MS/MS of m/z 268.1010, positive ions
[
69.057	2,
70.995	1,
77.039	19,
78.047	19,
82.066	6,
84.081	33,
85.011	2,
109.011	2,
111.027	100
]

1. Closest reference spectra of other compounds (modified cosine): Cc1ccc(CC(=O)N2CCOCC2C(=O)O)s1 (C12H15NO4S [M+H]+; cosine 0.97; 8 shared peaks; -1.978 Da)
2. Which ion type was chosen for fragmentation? [M+H]+
3. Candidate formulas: C13H17NO3S (+3.0 ppm), C9H16F2N3O2P (-4.1 ppm), C10H16ClF2N3O (-4.8 ppm), C14H10FN5 (+6.4 ppm), C12H20Cl2FN (-7.3 ppm); 17 CHNOPSFCl formulas within 10 ppm
4. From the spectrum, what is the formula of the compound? C13H17NO3S
5. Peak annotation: 111.027 C6H7S+; 84.081 C5H10N+; 82.066 C5H8N+; 78.047 C6H6+; 77.039 C6H5+
6. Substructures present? carboxylic acid, amide, pyrrolidine, thiophene
7. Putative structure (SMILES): Cc1ccc(CC(=O)N2CCC(C)(C(=O)O)C2)s1
8. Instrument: Bruker timsTOF Pro 2
9. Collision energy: 60 eV
10. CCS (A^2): 159.8
